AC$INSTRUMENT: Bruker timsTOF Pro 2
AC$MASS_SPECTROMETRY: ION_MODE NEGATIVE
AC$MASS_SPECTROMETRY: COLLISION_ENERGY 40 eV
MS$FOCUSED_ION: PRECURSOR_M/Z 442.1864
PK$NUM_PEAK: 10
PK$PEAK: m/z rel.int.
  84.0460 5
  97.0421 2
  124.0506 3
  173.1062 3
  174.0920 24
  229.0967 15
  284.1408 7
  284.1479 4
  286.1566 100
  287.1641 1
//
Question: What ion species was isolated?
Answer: [M+HCOO]-
Question: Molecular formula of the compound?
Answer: C19H23N7O3
Question: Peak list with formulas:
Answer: 286.1566 C16H20N3O2-, 284.1408 C16H18N3O2-, 229.0967 C13H13N2O2-, 174.0920 C11H12NO-, 84.0460 C4H6NO-
Question: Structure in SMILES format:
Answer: O=C(Cn1cnnn1)N1CCN(C(=O)c2ccc(CN3CCCC3=O)cc2)CC1
Question: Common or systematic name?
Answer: 1-[(4-{4-[2-(1H-1,2,3,4-tetrazol-1-yl)acetyl]piperazine-1-carbonyl}phenyl)methyl]pyrrolidin-2-one
